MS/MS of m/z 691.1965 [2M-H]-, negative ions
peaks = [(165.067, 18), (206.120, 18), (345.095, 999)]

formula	C14H22N2O4S2
fragments	345.095 C14H21N2O4S2-
rdbe	5
name	4-(2,2-diethylthiomorpholine-4-carbonyl)-5-methylfuran-2-sulfonamide
smiles	c1(C)oc(S(N)(=O)=O)cc1C(=O)N1CCSC(CC)(CC)C1
instrument	Bruker timsTOF Pro 2
collision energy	20/40/60 eV combined
ccs	251.8
